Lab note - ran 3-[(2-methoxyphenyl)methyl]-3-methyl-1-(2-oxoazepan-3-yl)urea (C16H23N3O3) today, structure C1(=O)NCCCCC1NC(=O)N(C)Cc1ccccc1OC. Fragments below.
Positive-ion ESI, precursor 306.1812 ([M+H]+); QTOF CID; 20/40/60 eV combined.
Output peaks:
65.039 ... 3 "C5H5+"
84.081 ... 2 "C5H10N+"
91.055 ... 80 "C7H7+"
93.070 ... 8 "C7H9+"
121.065 ... 100 "C8H9O+"
152.107 ... 10 "C9H14NO+"
155.082 ... 8 "C7H11N2O2+"
249.160 ... 15 "C14H21N2O2+"
